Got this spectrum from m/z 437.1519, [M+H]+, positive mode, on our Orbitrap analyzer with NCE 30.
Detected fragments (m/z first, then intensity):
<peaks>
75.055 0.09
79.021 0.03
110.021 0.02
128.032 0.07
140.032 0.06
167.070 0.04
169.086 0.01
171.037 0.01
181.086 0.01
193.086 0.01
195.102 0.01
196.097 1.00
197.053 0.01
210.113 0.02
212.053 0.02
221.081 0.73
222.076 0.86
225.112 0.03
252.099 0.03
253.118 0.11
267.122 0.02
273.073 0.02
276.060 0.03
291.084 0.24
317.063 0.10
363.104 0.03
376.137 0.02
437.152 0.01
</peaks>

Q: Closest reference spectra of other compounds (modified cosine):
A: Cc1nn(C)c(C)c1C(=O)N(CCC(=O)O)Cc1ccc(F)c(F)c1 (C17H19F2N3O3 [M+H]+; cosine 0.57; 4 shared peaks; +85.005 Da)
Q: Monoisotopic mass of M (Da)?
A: 436.1457
Q: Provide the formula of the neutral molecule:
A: C18H23F3N2O7
Q: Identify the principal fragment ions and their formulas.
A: 317.063 C14H12F3O5+; 291.084 C13H14F3O4+; 253.118 C12H17N2O4+; 222.076 C11H12NO4+; 221.081 C12H13O4+; 196.097 C10H14NO3+; 128.032 C3H5F3NO+; 75.055 C2H7N2O+
Q: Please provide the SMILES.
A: CCOC(=O)C1C(c2cc(OC)c(OC)c(OC)c2)NC(=O)N(C)C1(O)C(F)(F)F
